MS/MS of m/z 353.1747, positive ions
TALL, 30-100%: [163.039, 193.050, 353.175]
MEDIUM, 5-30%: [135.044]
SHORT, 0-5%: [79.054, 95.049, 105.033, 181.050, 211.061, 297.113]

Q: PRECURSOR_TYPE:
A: [M+H]+
Q: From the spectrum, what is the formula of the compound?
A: C22H24O4
Q: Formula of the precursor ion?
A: C22H25O4+
Q: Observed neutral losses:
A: C4H8 (butene) to 297.113
Q: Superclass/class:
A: Flavonoids / Flavans
Q: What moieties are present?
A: ketone; methoxy; benzene ring; prenyl
Q: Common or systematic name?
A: candidone
Q: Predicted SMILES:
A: c1(OC)cc(OC)c2c(c1CC=C(C)C)OC(c1ccccc1)CC2=O
Q: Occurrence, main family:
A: Fabaceae
Q: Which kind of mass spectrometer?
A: Orbitrap ID-X
Q: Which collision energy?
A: NCE 20/45/60 merged
